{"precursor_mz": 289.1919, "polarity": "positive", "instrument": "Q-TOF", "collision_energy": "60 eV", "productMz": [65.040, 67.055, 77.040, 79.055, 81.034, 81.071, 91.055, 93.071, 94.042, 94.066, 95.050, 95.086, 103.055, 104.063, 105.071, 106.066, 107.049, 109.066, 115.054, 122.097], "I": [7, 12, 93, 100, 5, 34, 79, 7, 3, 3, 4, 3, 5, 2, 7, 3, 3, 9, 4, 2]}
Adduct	[M+H]+
Formula	C17H24N2O2
Smiles	C1CCc2c(CNC3C4CCOC4C34CCC4)noc2C1
